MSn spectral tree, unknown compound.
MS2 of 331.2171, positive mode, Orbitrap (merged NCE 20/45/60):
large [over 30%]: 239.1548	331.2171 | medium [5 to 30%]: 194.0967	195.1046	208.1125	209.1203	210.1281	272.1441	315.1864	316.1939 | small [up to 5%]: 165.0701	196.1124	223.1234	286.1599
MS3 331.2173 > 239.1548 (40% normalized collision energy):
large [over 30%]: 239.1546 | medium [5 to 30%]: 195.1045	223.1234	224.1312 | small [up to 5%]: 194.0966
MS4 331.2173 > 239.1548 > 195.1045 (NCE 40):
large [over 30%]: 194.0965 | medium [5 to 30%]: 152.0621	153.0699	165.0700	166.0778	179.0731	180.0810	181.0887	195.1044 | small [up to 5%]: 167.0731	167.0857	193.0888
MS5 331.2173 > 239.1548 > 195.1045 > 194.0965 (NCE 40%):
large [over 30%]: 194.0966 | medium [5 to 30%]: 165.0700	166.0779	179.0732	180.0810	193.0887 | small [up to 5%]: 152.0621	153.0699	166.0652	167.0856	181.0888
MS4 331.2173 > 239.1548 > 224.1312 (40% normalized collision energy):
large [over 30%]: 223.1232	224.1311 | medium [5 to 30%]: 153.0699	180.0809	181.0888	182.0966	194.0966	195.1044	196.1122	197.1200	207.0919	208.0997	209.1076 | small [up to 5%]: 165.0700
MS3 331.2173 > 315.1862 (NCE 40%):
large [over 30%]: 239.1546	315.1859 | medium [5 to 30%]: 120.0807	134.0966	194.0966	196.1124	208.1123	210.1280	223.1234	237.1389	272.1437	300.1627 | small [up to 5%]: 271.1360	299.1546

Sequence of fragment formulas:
C23H27N2+ -(C7H8)-> C16H19N2+ -(C2H6N)-> C14H13N+ -(H)-> C14H12N+
C23H27N2+ -(C7H8)-> C16H19N2+ -(CH3)-> C15H16N2+
C23H27N2+ -(CH4)-> C22H23N2+
What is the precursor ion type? [M+H]+. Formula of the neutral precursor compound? C23H26N2. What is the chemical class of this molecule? Benzenoids / Triphenyl compounds. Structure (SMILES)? CN(C)c1ccc(C(c2ccccc2)c2ccc(N(C)C)cc2)cc1. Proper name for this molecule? Leucomalachite green.
